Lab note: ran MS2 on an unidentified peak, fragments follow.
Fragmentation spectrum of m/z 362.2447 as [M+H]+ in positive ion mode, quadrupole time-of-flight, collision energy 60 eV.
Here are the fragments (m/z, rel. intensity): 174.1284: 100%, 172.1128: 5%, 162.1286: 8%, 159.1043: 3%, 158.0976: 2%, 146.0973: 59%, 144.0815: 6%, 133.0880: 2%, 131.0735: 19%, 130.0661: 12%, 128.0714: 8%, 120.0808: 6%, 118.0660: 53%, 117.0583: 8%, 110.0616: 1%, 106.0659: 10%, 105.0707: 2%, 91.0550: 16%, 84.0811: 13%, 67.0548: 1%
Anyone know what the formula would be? C20H31N3O3. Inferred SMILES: O=C(NCc1ccccc1N1CCCCC1)N1CCCC(OCCO)C1.
